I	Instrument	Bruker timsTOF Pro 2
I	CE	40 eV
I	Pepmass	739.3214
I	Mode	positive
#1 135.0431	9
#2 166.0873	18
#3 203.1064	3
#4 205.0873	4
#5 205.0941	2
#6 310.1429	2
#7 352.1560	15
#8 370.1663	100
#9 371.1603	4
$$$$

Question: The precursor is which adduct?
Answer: [2M+H]+
Question: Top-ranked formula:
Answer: C21H23NO5
Question: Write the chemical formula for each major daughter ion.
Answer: 370.1663 C21H24NO5+, 352.1560 C21H22NO4+, 205.0873 C12H13O3+, 203.1064 C13H15O2+, 166.0873 C9H12NO2+, 135.0431 C8H7O2+
Question: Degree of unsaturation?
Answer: 11
Question: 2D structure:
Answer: C(Cc1ccc2c(c1)OCCCO2)C(=O)N(C)Cc1ccc(C(=O)O)cc1
